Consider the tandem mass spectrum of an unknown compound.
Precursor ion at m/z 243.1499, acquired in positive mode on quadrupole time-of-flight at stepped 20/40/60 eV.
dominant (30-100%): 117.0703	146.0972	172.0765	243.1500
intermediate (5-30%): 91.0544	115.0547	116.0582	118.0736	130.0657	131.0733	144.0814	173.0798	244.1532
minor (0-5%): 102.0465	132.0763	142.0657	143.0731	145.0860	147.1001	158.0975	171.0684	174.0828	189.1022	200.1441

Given [M+H]+, one obtains M = 243.1499 - 1.0073 = 242.1426 Da.
With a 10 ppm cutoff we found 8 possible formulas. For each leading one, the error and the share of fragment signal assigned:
C7H20ClFN6 +1.7 ppm, 28%
C12H19FN2O2 -1.8 ppm, 4%
C15H18N2O +2.9 ppm, 85%
C8H15FN8 +9.3 ppm, 56%
Peak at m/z 172.0765: consistent with C11H10NO+ from C15H18N2O, impossible for C8H15FN8.
Top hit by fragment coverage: C15H18N2O [+2.9 ppm, RDBE 8]
Main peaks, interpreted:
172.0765 C11H10NO+, loss of C4H9N
146.0972 C10H12N+, loss of C5H7NO
144.0814 C10H10N+, loss of C5H9NO
131.0733 C9H9N+, loss of C6H10NO
130.0657 C9H8N+, loss of C6H11NO
115.0547 C9H7+, loss of C6H12N2O
The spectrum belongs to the C15H18N2O compound Cc1ccc2[nH]c(C(=O)NCC3CC3)cc2c1C.
